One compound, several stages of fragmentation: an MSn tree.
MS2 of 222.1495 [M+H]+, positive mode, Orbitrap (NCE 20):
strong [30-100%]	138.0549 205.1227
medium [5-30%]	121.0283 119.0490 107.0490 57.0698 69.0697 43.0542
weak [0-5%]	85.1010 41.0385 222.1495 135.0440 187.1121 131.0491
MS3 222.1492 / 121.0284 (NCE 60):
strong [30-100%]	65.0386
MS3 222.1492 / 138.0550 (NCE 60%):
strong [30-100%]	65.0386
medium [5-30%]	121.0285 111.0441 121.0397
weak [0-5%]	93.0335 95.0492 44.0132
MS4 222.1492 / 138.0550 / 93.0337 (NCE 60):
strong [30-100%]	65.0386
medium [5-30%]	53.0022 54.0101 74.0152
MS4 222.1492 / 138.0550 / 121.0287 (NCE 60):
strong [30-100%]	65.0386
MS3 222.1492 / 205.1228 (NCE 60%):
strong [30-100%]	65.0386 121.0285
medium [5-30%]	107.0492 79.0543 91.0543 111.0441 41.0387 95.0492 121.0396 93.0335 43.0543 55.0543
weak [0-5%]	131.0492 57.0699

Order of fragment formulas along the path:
C13H20NO2+, minus C6H15N gives C7H5O2+
C13H20NO2+, minus C6H12 gives C7H8NO2+, minus CH3NO gives C6H5O+
C13H20NO2+, minus C6H12 gives C7H8NO2+, minus H3N gives C7H5O2+
C13H20NO2+, minus H3N gives C13H17O2+
1. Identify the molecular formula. C13H19NO2
2. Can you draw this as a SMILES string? c1(OCCCCCC)ccccc1C(N)=O
3. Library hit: exalamide
